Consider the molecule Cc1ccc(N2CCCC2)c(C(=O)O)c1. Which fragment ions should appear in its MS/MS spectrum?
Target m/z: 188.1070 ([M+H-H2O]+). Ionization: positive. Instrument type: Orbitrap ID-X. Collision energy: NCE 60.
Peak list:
65.0383(12%),78.0335(12%),91.0539(36%),96.0441(8%),115.0541(10%),128.0618(51%),130.0651(12%),154.0650(100%),155.0729(33%),168.0810(10%)
